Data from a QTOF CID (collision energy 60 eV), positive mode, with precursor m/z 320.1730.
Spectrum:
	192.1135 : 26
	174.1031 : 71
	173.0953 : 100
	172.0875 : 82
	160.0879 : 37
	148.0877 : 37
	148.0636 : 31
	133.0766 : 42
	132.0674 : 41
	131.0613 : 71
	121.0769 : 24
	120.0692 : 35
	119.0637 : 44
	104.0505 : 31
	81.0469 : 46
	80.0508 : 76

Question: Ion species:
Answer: [M+H]+
Question: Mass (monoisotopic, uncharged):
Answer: 319.1644
Question: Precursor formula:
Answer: C15H22N5O3+
Question: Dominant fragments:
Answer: 172.0875 C10H10N3+, 131.0613 C8H7N2+, 80.0508 C5H6N+
Question: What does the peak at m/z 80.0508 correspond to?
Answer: C5H6N+
Question: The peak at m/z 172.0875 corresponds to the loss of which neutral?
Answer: C5H12N2O3
Question: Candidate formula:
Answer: C15H21N5O3
Question: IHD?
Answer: 8
Question: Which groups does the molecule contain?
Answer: methoxy, aniline nitrogen, pyrrolidine, pyrimidine
Question: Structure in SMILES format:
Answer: COCc1nc(C)cc(N2CC(OC)CC2c2nc(C)no2)n1
Question: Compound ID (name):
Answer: 4-[(2R,4R)-4-methoxy-2-(3-methyl-1,2,4-oxadiazol-5-yl)pyrrolidin-1-yl]-2-(methoxymethyl)-6-methylpyrimidine
